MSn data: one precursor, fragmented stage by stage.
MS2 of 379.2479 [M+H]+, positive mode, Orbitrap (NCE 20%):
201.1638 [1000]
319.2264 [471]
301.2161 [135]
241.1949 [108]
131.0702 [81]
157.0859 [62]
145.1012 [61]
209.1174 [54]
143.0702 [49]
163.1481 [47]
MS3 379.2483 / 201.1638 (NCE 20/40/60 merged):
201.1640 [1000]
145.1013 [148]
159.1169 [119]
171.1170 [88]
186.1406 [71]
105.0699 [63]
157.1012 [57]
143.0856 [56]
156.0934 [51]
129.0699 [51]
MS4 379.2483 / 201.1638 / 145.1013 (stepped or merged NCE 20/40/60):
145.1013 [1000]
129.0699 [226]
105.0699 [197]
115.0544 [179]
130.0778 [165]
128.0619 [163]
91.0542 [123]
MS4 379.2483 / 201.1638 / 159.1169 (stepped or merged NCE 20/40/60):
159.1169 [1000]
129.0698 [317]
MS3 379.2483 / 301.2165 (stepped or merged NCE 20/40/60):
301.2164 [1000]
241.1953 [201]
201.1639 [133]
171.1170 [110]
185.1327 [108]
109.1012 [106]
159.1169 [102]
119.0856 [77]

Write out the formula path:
C22H35O5+, minus C7H14O5 gives C15H21+, minus C4H8 gives C11H13+
C22H35O5+, minus C7H14O5 gives C15H21+, minus C3H6 gives C12H15+
C22H35O5+, minus C2H6O3 gives C20H29O2+
Provide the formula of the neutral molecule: C22H34O5. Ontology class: Prenol lipids / Diterpenoids. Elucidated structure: CC(=O)OCC1=CCC2C(C)(C)CCCC2(C)C12CCC(C)(CC(=O)O)O2. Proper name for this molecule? 17-Acetoxygrindelic acid. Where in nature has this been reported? Grindelia hirsutula, Grindelia camporum and others.
